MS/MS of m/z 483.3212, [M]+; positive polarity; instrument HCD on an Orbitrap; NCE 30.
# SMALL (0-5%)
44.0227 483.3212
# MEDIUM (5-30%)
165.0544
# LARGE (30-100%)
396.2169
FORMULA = C29H43N2O4+
CLASS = Benzene and substituted derivatives / Anilides
SMILES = CCCCCCCCOc1ccccc1C(=O)Nc1ccc(C(=O)OCC[N+](C)(CC)CC)cc1
NAME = Otilonium
